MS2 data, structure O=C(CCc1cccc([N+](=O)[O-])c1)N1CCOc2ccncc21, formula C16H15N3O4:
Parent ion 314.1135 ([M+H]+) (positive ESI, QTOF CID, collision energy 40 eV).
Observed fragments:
short, below 5%: m/z 119.061 [C7H7N2+] / 109.077 [C6H9N2+] / 108.069 [C6H8N2+] / 109.053 [C6H7NO+] / 212.097 [C13H12N2O+] / 121.040 [C6H5N2O+] / 94.029 [C5H4NO+]
medium, 5-30%: m/z 314.114 [C16H16N3O4+] / 239.118 [C15H15N2O+] / 136.064 [C7H8N2O+] / 135.056 [C7H7N2O+] / 95.037 [C5H5NO+] / 70.029 [C3H4NO+]
tall, above 30% of base peak: m/z 137.072 [C7H9N2O+]
Collision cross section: 164.5
